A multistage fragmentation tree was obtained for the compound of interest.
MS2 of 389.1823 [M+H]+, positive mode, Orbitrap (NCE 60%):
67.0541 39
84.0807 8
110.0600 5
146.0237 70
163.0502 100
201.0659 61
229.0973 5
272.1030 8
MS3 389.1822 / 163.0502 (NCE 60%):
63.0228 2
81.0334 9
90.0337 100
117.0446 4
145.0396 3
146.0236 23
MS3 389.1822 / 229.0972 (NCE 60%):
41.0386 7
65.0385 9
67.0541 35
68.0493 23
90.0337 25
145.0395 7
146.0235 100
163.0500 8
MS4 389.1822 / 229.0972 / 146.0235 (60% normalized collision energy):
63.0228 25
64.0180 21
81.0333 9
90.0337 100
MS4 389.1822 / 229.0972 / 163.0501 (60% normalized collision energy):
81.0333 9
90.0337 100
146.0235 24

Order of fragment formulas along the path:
C19H25N4O5+, minus C11H18N2O3 gives C8H7N2O2+
C19H25N4O5+, minus C6H12N2O3 gives C13H13N2O2+, minus C5H9N gives C8H4NO2+
C19H25N4O5+, minus C6H12N2O3 gives C13H13N2O2+, minus C5H6 gives C8H7N2O2+
formula: C19H24N4O5
smiles: CCOC(=O)C(C)NC(=O)N1CCC(n2c(=O)[nH]c3ccccc3c2=O)CC1
name: ethyl 2-(4-(2,4-dioxo-1,2-dihydroquinazolin-3(4H)-yl)piperidine-1-carboxamido)propanoate
